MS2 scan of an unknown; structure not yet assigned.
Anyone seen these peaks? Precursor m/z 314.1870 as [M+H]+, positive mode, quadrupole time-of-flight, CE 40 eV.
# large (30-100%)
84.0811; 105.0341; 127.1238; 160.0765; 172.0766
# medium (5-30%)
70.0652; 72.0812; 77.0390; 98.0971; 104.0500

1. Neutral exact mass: 313.1790
2. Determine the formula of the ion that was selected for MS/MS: C18H24N3O2+
3. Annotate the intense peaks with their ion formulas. 172.0766 C11H10NO+; 160.0765 C10H10NO+; 127.1238 C7H15N2+
4. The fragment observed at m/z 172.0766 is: C11H10NO+
5. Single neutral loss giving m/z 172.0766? C7H14N2O
6. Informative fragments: 77.0390 = phenyl
7. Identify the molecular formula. C18H23N3O2
8. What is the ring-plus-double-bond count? 9
9. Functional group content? lactam, tertiary amine, benzene ring
10. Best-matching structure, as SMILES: CCC1C(=O)NCCCN1Cc1oc(-c2ccccc2)nc1C
